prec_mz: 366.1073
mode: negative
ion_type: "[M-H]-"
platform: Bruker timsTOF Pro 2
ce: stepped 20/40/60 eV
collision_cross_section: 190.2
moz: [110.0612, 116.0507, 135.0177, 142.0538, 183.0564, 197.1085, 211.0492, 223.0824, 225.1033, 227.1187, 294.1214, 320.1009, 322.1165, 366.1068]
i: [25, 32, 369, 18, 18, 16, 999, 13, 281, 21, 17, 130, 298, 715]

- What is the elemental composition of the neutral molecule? C17H16F3N3O3
- Molecular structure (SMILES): O=C(O)C1CCCCN1C(=O)c1ccc(-n2ccc(C(F)(F)F)n2)cc1
- Common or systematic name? 1-{4-[3-(trifluoromethyl)-1H-pyrazol-1-yl]benzoyl}piperidine-2-carboxylic acid
